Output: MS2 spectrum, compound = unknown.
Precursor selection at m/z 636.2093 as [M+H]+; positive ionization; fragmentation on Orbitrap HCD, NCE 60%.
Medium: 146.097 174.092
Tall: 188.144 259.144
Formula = C29H32F3N5O6S
Smiles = C1(C)(C)C(=O)NC(=O)N1c1cc(C)c(CCS(=O)(=O)N2CCC3(CC2)N=C(c2ccc(OC(F)(F)F)cc2)NC3=O)c(C)c1
